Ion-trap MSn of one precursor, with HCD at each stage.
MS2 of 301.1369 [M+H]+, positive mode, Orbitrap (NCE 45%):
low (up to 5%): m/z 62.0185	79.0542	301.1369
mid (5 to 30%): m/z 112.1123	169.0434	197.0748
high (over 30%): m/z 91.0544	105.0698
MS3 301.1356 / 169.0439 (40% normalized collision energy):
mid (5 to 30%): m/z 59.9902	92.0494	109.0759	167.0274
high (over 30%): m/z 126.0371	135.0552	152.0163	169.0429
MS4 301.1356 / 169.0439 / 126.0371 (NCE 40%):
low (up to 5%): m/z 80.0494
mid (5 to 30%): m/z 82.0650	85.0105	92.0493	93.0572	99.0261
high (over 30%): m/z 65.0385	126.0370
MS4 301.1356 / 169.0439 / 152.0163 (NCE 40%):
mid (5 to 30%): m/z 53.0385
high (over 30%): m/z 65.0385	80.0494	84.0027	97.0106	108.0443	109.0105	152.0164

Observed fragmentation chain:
C17H21N2OS+, minus C10H12 gives C7H9N2OS+, minus CHNO gives C6H8NS+
C17H21N2OS+, minus C10H12 gives C7H9N2OS+, minus H3N gives C7H6NOS+
{"formula": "C17H20N2OS", "smiles": "CCSc1nc(=O)n(CCc2ccccc2)c2c1CCC2"}
